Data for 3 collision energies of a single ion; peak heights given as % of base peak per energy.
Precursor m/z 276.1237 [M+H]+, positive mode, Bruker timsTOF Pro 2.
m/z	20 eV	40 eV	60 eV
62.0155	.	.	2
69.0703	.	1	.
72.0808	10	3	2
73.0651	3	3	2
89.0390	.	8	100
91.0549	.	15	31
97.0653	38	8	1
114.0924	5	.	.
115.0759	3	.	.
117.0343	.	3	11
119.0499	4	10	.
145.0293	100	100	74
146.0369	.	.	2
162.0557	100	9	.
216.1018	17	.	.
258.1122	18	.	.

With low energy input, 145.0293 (C9H5O2+) is the prominent product ion; with high energy input, 89.0390 (C7H5+) is.
Which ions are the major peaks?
258.1122 C15H16NO3+, 216.1018 C13H14NO2+, 162.0557 C9H8NO2+, 145.0293 C9H5O2+, 119.0499 C8H7O+, 117.0343 C8H5O+, 97.0653 C6H9O+, 91.0549 C7H7+
Elemental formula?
C15H17NO4
Propose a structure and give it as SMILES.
CCC(C)(CC(=O)O)NC(=O)c1coc2ccccc12
Library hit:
3-[(1-benzofuran-3-yl)formamido]-3-methylpentanoic acid
